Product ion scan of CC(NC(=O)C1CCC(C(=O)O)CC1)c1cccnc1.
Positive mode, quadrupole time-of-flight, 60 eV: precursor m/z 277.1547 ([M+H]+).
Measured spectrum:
77.0387:27[C6H5+] 78.0340:33[C5H4N+] 79.0418:4[C5H5N+] 79.0544:28[C6H7+] 80.0502:24[C5H6N+] 81.0702:39[C6H9+] 83.0853:3[C6H11+] 106.0655:100[C7H8N+] 107.0602:14[C6H7N2+] 121.0761:7[C7H9N2+] 123.0920:3[C7H11N2+]
